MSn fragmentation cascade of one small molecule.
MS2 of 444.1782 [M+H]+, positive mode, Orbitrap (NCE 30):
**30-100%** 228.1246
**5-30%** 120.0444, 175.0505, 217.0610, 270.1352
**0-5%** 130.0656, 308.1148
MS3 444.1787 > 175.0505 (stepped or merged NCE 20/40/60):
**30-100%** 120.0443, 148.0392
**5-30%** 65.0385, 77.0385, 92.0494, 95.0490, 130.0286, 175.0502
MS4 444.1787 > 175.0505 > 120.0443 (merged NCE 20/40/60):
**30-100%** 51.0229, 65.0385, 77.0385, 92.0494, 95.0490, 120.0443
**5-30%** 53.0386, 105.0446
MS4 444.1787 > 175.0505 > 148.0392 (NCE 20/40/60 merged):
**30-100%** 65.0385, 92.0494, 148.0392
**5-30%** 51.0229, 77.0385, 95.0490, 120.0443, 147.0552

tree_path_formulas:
C23H22N7O3+ -(C14H15N5O)-> C9H7N2O2+ -(C2HNO)-> C7H6NO+
C23H22N7O3+ -(C14H15N5O)-> C9H7N2O2+ -(CHN)-> C8H6NO2+
Proposed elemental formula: C23H21N7O3
Compound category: Organoheterocyclic compounds / Benzodiazepines
Structure, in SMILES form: O=C(CC1NC(=O)c2ccccc2NC1=O)Nc1n[nH]c(CCc2c[nH]c3ccccc23)n1
